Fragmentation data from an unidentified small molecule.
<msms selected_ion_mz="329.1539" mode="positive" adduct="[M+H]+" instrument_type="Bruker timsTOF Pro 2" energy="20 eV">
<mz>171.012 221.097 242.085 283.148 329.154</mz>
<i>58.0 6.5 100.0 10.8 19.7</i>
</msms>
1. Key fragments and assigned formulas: 283.148 C14H23N2O2S+, 242.085 C11H16NO3S+, 221.097 C8H17N2O3S+, 171.012 C7H7O3S+
2. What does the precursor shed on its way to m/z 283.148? CH2O2
3. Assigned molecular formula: C15H24N2O4S
4. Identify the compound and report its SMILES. CCN(C)C(=O)C(NS(=O)(=O)c1ccc(OC)cc1)C(C)C
